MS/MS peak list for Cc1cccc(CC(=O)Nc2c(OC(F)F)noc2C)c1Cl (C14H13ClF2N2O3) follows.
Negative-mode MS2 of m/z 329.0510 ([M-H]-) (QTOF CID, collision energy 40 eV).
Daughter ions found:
# +++ (above 30% of base peak)
139.0316 [C6H4FN2O-],165.0106 [C7H2FN2O2-]
# ++ (5-30%)
122.0127 [C5H2N2O2-],123.0187 [C5H3N2O2-],192.0225
Collision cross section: 169.0
